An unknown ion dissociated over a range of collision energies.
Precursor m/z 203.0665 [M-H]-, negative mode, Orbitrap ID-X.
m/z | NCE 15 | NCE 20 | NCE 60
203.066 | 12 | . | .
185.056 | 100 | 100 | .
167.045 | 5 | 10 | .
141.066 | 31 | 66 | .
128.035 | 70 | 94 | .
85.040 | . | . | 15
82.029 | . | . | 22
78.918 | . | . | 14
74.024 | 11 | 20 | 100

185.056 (C7H9N2O4-) dominates at low energy and 74.024 (C2H4NO2-) at high energy.
Q: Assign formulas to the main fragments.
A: 185.056 C7H9N2O4-, 167.045 C7H7N2O3-, 141.066 C6H9N2O2-, 128.035 C5H6NO3-, 82.029 C4H4NO-, 74.024 C2H4NO2-
Q: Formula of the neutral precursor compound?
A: C7H12N2O5
Q: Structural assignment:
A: OC(=O)CNC(=O)CCC(N)C(=O)O
Q: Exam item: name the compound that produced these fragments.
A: gamma-Glu-Gly
Q: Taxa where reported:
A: Dietes robinsoniana, Dietes iridioides, among others
